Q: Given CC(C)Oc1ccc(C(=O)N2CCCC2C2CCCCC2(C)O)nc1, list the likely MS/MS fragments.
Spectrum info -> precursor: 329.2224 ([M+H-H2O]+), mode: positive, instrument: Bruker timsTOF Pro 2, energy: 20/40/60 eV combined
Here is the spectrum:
# over 30%
94.0291 122.0242 164.0712 233.1289 329.2227
# 5 to 30%
191.0821
# up to 5%
70.0654 76.0180 149.1328
